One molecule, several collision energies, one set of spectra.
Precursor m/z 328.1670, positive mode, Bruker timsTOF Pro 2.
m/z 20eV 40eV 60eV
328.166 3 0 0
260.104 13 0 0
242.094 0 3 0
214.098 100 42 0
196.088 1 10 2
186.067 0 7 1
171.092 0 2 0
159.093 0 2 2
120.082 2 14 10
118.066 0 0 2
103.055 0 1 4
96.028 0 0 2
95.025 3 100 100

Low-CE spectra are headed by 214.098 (C12H12N3O+); high-CE spectra are headed by 95.025 (C4H3N2O+).
1. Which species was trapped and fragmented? [M+H]+
2. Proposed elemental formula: C18H21N3O3
3. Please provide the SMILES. CC(C(=O)O)c1cccc(NC(=O)c2ccnn2C2CCCC2)c1
